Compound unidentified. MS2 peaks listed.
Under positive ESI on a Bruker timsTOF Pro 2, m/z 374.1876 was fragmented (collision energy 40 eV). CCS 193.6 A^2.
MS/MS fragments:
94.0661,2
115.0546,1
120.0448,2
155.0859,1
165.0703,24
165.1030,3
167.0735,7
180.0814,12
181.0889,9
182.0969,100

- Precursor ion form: [M+H]+
- Which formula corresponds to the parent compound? C23H23N3O2
- In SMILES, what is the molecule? c1cccc(-c2ccccc2NCC(=O)Nc2cccc(C(=O)NCC)c2)c1
